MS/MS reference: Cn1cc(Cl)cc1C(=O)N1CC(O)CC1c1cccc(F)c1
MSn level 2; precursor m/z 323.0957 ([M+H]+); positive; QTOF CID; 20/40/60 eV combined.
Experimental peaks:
m/z,rel_int,label
323.096,23,C16H17ClFN2O2+
208.077,8,C11H11FNO2+
147.061,11,C10H8F+
142.006,100,C6H5ClNO+
123.061,8,C8H8F+
114.011,15,C5H5ClN+
87.000,8,
78.034,7,
Ion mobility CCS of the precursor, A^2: 239.4
